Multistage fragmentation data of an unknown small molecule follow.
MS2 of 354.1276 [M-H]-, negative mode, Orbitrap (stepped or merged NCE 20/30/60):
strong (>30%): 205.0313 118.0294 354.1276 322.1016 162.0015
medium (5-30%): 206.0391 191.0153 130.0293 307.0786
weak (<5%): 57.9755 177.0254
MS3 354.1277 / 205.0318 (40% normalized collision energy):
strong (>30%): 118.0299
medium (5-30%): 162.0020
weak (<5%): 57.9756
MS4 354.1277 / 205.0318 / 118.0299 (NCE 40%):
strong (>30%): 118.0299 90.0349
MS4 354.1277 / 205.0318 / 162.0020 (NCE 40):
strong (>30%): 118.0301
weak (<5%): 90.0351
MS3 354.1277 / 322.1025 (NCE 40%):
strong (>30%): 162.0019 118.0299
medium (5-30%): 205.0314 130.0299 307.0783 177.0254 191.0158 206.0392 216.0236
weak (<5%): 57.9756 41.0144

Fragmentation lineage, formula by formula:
C19H20N3O2S-, minus CH4O gives C18H16N3OS-
What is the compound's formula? C19H21N3O2S. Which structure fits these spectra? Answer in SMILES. c1(CC(CSc2n[nH]c(-c3ccc(OC)cc3)n2)OC)ccccc1.
